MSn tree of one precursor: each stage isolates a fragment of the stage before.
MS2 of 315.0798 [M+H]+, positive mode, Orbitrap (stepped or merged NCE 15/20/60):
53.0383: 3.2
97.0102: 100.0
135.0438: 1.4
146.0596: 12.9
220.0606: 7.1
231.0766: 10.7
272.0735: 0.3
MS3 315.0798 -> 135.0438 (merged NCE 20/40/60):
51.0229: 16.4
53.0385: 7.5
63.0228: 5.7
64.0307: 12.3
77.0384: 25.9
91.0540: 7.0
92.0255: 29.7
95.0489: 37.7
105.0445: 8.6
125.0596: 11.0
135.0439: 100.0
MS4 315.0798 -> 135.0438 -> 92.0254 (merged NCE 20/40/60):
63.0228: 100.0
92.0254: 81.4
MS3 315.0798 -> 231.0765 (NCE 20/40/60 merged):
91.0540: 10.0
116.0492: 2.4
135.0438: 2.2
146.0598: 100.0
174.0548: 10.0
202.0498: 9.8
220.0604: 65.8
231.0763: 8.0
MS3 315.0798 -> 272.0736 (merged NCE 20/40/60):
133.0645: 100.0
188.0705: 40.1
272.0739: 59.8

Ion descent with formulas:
C16H15N2O3S+ -(C4H4S)-> C12H11N2O3+
C16H15N2O3S+ -(CHNO)-> C15H14NO2S+
formula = C16H14N2O3S
smiles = COc1ccc(-c2cnc(C(=O)NCc3cccs3)o2)cc1
